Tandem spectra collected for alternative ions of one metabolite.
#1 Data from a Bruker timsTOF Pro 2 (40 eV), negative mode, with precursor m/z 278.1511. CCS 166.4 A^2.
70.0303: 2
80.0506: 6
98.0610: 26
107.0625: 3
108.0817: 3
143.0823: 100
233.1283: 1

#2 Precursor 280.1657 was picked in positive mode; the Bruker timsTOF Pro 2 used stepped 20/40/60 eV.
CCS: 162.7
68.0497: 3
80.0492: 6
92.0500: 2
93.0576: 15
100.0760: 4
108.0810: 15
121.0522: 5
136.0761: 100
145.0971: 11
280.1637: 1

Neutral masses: 279.1584 from 278.1511 as [M-H]-, 279.1584 from 280.1657 as [M+H]+.
Which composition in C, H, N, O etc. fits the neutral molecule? C14H21N3O3
Major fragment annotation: from the [M-H]- precursor, 143.0823 C6H11N2O2-; 98.0610 C5H8NO-; 80.0506 C5H6N-
2D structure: CC(C)c1[nH]ccc1C(=O)N1CCCC(O)(C(N)=O)C1
